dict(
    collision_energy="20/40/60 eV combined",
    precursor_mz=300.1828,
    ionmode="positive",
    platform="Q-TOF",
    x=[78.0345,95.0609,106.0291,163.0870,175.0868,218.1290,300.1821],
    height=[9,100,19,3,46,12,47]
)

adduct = [M+H]+
formula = C16H21N5O
smiles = c1cc(C(=O)N2CCCN(Cc3nccn3C)CC2)ccn1
name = 1-[(1-methyl-1H-imidazol-2-yl)methyl]-4-(pyridine-4-carbonyl)-1,4-diazepane
